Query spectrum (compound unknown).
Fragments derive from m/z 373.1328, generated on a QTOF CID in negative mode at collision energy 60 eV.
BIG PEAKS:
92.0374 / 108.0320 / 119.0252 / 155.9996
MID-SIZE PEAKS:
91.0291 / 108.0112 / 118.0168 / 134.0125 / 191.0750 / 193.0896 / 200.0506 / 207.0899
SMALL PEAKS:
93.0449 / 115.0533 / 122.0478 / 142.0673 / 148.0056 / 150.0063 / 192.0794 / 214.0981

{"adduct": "[M-H]-", "neutral_mass": "374.1413", "precursor_ion": "C18H21N4O3S-", "fragments": "155.9996 C5H4N2O2S-; 119.0252 C6H3N2O-; 118.0168 C6H2N2O-; 108.0112 C2H6NO2S-; 91.0291 C5H3N2-", "formula": "C18H22N4O3S", "rdbe": "10", "groups": "sulfonamide; urea; benzene ring; pyridine", "smiles": "CN(C(=O)Nc1ccc(S(=O)(=O)N(C)C)cn1)C1CCc2ccccc21"}
